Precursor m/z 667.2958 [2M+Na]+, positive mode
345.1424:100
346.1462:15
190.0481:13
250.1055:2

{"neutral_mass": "322.1529", "formula": "C16H22N2O5", "groups": "carboxylic acid; amide; pyridine", "smiles": "O=C(O)CCN(C(=O)CCn1ccccc1=O)C1CCOCC1", "name": "3-[N-(oxan-4-yl)-3-(2-oxo-1,2-dihydropyridin-1-yl)propanamido]propanoic acid", "instrument": "Bruker timsTOF Pro 2", "collision_energy": "40 eV", "ccs": "251.1"}
